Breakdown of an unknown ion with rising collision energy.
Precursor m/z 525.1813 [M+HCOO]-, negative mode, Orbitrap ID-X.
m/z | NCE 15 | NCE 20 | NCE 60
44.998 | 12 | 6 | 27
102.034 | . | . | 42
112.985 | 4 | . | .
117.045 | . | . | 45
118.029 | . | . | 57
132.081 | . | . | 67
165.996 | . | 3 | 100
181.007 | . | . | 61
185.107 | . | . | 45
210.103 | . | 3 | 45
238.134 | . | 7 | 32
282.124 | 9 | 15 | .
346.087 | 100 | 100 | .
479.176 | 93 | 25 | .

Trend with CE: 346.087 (C16H16N3O4S-) dominant early, 165.996 (C7H4NO2S-) dominant late.
Which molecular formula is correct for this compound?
C25H28N4O4S
Canonical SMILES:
S(=O)(=O)(c1ccc(C#N)cc1)N1CCC(C(=O)NC(C)C(=O)N2CCCc3ccccc32)CC1
Annotated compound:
1-(4-CYANOBENZENESULFONYL)-N-[1-OXO-1-(1,2,3,4-TETRAHYDROQUINOLIN-1-YL)PROPAN-2-YL]PIPERIDINE-4-CARBOXAMIDE
